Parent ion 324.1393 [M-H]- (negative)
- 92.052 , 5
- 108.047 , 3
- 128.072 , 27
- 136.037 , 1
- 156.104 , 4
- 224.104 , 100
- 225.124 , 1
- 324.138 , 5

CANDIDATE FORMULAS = C15H23N3O3S (+1.7 ppm), C13H20FN7S (-5.9 ppm), C17H24ClNO3 (+6.5 ppm); 37 CHNOPSFCl formulas within 10 ppm
FORMULA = C15H23N3O3S
FRAGMENTS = 156.104 C8H14NO2-, 128.072 C6H10NO2-, 92.052 C6H6N-
SMILES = CCCc1csc(NC(=O)N2CCC(C(=O)OCC)CC2)n1
NAME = ethyl 1-[(4-propyl-1,3-thiazol-2-yl)carbamoyl]piperidine-4-carboxylate
INSTRUMENT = Bruker timsTOF Pro 2
COLLISION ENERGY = 40 eV
CCS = 189.4
